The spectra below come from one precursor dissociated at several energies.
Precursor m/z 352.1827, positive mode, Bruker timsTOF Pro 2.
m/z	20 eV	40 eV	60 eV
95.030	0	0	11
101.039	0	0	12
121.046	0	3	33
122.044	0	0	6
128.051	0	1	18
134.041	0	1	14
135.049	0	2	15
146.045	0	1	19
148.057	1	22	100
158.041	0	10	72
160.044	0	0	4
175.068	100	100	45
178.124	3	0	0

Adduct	[M+H]+
Fragments	175.068 C10H8FN2+, 158.041 C10H5FN+, 95.030 C6H4F+
Formula	C21H22FN3O
Smiles	Fc1ccc(-c2n[nH]cc2CNCC2CCOC2c2ccccc2)cc1
